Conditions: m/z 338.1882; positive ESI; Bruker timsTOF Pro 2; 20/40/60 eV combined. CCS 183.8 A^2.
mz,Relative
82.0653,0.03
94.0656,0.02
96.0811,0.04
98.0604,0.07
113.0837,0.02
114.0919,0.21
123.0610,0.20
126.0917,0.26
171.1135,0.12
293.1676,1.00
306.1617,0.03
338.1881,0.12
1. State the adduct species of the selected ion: [M+H]+
2. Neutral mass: 337.1802
3. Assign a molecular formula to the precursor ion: C17H25FN3O3+
4. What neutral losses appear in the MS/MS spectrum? CH4O (methanol) to 306.1617; CH3NO (formamide (or NH3 + CO)) to 293.1676
5. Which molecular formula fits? C17H24FN3O3
6. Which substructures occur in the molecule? amide; methoxy; tertiary amine; benzene ring; pyrrolidine; aryl fluoride
7. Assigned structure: COCC1(C(N)=O)CCCN1CC(=O)NCc1ccc(C)c(F)c1
8. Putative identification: 1-({[(3-fluoro-4-methylphenyl)methyl]carbamoyl}methyl)-2-(methoxymethyl)pyrrolidine-2-carboxamide
